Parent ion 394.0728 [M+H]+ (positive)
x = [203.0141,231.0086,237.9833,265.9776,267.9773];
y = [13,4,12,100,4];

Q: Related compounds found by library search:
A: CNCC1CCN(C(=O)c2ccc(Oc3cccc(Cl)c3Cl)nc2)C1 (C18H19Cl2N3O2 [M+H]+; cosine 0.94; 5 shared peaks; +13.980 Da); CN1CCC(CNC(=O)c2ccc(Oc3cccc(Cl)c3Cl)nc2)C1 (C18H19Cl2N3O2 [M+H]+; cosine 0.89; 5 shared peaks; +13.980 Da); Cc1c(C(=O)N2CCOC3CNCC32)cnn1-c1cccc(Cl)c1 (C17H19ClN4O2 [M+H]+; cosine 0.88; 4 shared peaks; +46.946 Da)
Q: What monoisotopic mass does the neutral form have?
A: 393.0647
Q: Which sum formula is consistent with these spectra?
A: C18H17Cl2N3O3
Q: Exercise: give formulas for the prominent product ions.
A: 265.9776 C12H6Cl2NO2+; 237.9833 C11H6Cl2NO+
Q: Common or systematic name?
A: N-cyclopropyl-2-{1-[6-(2,3-dichlorophenoxy)pyridin-3-yl]-N-methylformamido}acetamide
Q: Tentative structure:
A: CN(CC(=O)NC1CC1)C(=O)c1ccc(Oc2cccc(Cl)c2Cl)nc1
Q: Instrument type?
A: Bruker timsTOF Pro 2
Q: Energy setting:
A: 40 eV
Q: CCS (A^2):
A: 196.0
